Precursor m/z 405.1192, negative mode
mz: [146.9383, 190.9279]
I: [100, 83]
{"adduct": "[M-H]-", "neutral_mass": "406.1264", "candidate_formulas": "C20H22O9 (+0.2 ppm), C13H25ClF2N4O4S (+2.9 ppm), C14H31O7PS2 (+3.9 ppm); 92 CHNOPSFCl formulas within 5 ppm", "formula": "C20H22O9", "precursor_ion": "C20H21O9-", "instrument": "Orbitrap ID-X", "collision_energy": "20% (normalized)"}
